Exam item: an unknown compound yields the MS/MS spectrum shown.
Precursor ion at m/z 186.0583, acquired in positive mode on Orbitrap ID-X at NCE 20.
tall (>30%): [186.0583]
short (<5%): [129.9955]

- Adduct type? [M+H]+
- Based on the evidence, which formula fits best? C8H11NO2S
- Structure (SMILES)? CC(C)(C)c1ncsc1C(=O)O
- Putative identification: 4-tert-butyl-1,3-thiazole-5-carboxylic acid
